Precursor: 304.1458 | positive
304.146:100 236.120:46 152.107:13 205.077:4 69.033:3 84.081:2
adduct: [M+H]+
candidate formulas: C16H18FN3O2 (+0.7 ppm), C11H21F4N3S (-2.3 ppm), C13H22ClF4N (+2.7 ppm), C19H17N3O (+4.5 ppm); 14 CHNOPSFCl formulas within 5 ppm
formula: C16H18FN3O2
smiles: CN(CC1CN(c2nc3ccc(F)cc3o2)C1)C(=O)C1CC1
instrument: Orbitrap ID-X
collision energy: NCE 20%
